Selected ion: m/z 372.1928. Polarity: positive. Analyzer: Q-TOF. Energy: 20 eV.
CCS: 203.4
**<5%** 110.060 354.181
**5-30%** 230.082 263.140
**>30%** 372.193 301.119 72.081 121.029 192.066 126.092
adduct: [M+H]+
formula: C20H25N3O4
precursor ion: C20H26N3O4+
fragments: 301.119 C16H17N2O4+, 121.029 C7H5O2+, 72.081 C4H10N+
smiles: Cc1noc(C)c1COc1ccc(C(=O)NCCC(=O)N2CCCC2)cc1
